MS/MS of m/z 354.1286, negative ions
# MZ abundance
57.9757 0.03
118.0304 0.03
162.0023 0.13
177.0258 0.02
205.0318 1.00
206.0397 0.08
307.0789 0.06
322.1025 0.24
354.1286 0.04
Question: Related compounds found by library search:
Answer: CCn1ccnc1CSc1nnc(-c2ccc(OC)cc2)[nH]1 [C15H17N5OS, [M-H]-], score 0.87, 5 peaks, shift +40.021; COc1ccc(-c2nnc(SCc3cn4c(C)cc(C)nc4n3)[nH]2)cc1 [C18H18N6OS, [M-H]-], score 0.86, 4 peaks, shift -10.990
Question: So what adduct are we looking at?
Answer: [M-H]-
Question: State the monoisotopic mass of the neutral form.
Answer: 355.1354
Question: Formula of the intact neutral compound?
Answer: C19H21N3O2S
Question: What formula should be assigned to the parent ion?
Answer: C19H20N3O2S-
Question: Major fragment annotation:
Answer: 322.1025 C18H16N3OS-, 206.0397 C9H8N3OS-
Question: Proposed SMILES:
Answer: COc1ccc(-c2nc(SCC(Cc3ccccc3)OC)n[nH]2)cc1
Question: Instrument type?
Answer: Orbitrap ID-X
Question: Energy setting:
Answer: 30% (normalized)
